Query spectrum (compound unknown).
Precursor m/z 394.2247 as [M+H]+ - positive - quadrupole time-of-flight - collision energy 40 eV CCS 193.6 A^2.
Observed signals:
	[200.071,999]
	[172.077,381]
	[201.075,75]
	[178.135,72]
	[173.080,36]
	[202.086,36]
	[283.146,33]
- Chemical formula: C22H27N5O2
- Structural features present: amide; methoxy; aniline nitrogen; benzene ring; pyridine; piperidine; pyrazole
- Compound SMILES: COc1ccc2cc(C(=O)NC3CCCN(c4cc(C)nn4C)C3)c(C)nc2c1
